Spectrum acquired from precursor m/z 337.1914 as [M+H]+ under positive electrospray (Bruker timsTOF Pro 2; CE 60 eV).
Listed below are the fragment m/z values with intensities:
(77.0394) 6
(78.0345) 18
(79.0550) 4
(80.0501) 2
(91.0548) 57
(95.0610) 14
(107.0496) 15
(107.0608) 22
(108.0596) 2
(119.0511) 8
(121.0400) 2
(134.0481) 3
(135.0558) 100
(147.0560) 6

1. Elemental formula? C21H24N2O2
2. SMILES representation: O=C(C1Cc2ccccc2O1)N(CC1CCCCC1)c1ccccn1
